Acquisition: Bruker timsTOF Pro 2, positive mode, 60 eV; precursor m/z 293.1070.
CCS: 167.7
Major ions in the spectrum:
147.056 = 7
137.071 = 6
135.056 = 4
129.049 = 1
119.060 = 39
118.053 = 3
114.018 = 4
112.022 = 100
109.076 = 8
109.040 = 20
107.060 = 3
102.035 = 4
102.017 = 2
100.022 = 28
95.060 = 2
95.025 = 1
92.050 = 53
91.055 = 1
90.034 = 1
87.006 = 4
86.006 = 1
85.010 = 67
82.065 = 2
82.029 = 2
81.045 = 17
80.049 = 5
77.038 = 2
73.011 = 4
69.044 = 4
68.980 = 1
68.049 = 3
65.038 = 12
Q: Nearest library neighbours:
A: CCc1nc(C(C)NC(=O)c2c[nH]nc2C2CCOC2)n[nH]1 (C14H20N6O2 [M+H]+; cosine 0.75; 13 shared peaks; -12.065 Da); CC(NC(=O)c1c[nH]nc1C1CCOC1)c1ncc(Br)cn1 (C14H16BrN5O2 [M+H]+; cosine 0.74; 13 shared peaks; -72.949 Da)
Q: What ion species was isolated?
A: [M+H]+
Q: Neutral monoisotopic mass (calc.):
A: 292.0994
Q: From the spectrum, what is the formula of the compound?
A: C13H16N4O2S
Q: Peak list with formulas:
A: 147.056 C8H7N2O+; 119.060 C7H7N2+; 112.022 C5H6NS+; 109.076 C6H9N2+; 109.040 C5H5N2O+; 100.022 C4H6NS+; 92.050 C6H6N+; 81.045 C4H5N2+
Q: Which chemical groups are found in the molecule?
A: amide, pyrazole, thiazole
Q: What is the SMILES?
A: Cc1ncsc1CNC(=O)c1c[nH]nc1C1CCOC1
